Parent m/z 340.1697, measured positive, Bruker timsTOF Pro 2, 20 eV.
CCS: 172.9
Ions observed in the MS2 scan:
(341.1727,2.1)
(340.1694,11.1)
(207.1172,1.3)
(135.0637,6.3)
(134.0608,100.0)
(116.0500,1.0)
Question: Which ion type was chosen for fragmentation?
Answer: [M+H]+
Question: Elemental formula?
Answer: C16H25N3O3S
Question: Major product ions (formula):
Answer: 134.0608 C8H8NO+
Question: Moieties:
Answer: amide, aniline nitrogen, sulfonamide, benzene ring, piperidine
Question: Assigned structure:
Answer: CCCS(=O)(=O)NC1CCN(C(=O)c2ccccc2NC)CC1
Question: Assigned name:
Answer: N-{1-[2-(methylamino)benzoyl]piperidin-4-yl}propane-1-sulfonamide
